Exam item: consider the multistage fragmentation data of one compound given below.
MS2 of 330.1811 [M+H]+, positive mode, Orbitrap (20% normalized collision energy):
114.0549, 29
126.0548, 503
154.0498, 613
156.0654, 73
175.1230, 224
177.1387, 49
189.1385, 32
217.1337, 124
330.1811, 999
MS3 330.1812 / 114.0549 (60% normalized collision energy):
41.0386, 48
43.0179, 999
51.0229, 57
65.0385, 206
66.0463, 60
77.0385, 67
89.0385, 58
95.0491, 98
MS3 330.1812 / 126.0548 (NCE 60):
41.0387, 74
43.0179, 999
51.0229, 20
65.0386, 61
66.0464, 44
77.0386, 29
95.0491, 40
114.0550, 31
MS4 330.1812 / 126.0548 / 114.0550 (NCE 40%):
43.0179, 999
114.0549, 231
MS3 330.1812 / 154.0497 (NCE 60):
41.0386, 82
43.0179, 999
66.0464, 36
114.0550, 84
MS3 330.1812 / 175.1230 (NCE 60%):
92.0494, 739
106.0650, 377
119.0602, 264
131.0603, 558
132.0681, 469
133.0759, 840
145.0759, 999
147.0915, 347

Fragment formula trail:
C18H24N3O3+, minus C13H16N2O gives C5H8NO2+
C18H24N3O3+, minus C12H16N2O gives C6H8NO2+, minus C gives C5H8NO2+
C18H24N3O3+, minus C11H16N2 gives C7H8NO3+
C18H24N3O3+, minus C7H9NO3 gives C11H15N2+
Question: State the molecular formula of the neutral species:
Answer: C18H23N3O3
Question: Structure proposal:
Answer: Cc1cc(COCC(=O)N2c3ccccc3N(C)CCC2C)no1
